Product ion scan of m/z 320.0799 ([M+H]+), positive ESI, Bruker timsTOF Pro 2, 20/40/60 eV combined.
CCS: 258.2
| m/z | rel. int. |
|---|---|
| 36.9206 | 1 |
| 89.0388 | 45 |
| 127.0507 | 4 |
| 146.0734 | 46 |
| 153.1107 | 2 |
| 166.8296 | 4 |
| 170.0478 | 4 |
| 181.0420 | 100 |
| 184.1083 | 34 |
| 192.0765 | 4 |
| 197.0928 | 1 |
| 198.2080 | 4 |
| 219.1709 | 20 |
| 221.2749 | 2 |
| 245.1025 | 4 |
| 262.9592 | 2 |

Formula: C15H14ClN3O3
Smiles: O=C(NC1CCCOc2cc(Cl)ccc21)c1ccc(=O)[nH]n1
